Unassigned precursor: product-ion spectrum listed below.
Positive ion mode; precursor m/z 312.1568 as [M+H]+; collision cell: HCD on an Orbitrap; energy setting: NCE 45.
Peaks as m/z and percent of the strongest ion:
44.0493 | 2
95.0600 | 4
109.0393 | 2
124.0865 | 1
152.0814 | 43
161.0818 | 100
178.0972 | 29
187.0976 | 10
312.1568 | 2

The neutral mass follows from [M+H]+ as 312.1568 - 1.0073 = 311.1495 Da.
5 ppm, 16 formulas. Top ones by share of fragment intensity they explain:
C15H17N7O +0.2 ppm, 100%
C12H18FN7O2 -3.5 ppm, 100%
C14H21F4NO2 -4.2 ppm, 44%
C10H17F4N7 +4.4 ppm, 41%
C14H21N3O5 +4.5 ppm, 42%
Rather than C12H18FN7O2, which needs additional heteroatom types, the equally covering C15H17N7O is selected (+0.2 ppm, RDBE 11).
With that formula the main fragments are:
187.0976 C10H11N4+, loss of C5H7N3O
178.0972 C9H12N3O+, loss of C6H6N4
161.0818 C8H9N4+, loss of C7H9N3O
152.0814 C7H10N3O+, loss of C8H8N4
Substructures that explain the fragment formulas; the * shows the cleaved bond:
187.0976 *CCN(CC*)c1ncnc2[nH]ccc12
178.0972 *CCN(CC*)c1nccc(OC)n1
Name: 4-methoxy-2-(4-{7H-pyrrolo[2,3-d]pyrimidin-4-yl}piperazin-1-yl)pyrimidine; Formula: C15H17N7O; SMILES: COc1ccnc(N2CCN(c3ncnc4[nH]ccc34)CC2)n1
